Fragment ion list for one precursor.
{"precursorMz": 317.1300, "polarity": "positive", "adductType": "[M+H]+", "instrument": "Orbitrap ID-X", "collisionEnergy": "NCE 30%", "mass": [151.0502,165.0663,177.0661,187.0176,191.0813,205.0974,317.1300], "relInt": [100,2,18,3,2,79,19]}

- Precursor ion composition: C17H18FN2O3+
- What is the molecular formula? C17H17FN2O3
- Groups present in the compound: carboxylic acid, benzene ring, pyridine, piperidine, aryl fluoride
- Which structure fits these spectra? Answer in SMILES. O=C(O)c1ccc(N2CCC(Oc3ccc(F)cc3)CC2)nc1
